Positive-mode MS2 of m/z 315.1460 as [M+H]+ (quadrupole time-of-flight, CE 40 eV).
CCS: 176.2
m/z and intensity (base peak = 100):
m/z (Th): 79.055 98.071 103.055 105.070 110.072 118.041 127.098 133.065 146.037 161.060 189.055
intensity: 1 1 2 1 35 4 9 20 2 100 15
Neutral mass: 314.1379
Empirical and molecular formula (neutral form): C16H18N4O3
Functional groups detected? amide; methoxy; benzene ring; furan
SMILES: CCc1nc(CNC(=O)Cc2coc3cc(OC)ccc23)n[nH]1
